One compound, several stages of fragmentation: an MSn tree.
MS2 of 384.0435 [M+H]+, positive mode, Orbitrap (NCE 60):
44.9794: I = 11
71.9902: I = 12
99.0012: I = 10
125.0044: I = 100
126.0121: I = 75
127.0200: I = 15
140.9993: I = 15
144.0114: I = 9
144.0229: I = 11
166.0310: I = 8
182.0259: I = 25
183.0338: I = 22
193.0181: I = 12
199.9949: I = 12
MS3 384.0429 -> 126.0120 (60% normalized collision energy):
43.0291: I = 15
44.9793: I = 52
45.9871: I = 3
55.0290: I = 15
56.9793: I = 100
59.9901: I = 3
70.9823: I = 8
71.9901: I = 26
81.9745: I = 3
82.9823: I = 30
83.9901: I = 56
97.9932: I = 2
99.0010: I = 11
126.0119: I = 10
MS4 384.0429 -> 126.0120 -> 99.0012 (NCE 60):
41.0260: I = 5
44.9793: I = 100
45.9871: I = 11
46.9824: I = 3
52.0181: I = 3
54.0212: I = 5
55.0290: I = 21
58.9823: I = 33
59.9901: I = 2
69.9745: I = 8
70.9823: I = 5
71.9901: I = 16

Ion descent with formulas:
C13H14N5O5S2+ -(C9H10N2O5S)-> C4H4N3S+ -(CHN)-> C3H3N2S+
Question: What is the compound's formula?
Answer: C13H13N5O5S2
Question: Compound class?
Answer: Lactams / Beta lactams
Question: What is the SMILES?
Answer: CON=C(C(=O)NC1C(=O)N2C(C(=O)O)=CCSC12)c1csc(N)n1
Question: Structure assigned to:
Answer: ceftizoxime
